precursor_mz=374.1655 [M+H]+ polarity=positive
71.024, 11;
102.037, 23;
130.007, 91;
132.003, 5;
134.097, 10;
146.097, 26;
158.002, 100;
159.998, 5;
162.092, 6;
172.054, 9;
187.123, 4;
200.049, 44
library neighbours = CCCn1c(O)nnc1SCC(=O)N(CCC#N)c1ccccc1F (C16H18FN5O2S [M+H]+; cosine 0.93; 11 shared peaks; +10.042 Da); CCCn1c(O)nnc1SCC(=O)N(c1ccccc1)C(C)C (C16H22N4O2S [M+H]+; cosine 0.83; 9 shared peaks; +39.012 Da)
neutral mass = 373.1572
candidate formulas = C18H23N5O2S (+2.6 ppm), C17H25ClFN3O3 (+3.7 ppm), C20H21F2N3O2 (-5.3 ppm), C15H33ClNO3PS (-6.7 ppm), C12H28FN5O3S2 (-9.5 ppm); 74 CHNOPSFCl formulas within 10 ppm
formula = C18H23N5O2S
fragments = 187.123 C12H15N2+, 172.054 C6H10N3OS+, 162.092 C10H12NO+, 158.002 C4H4N3O2S+, 146.097 C10H12N+, 134.097 C9H12N+, 130.007 C3H4N3OS+
groups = amide; nitrile; thioether; benzene ring
smiles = C(=O)(CSc1nnc(O)n1CCC)N(CCC#N)c1cc(C)cc(C)c1
instrument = Bruker timsTOF Pro 2
collision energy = 40 eV
ccs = 189.2
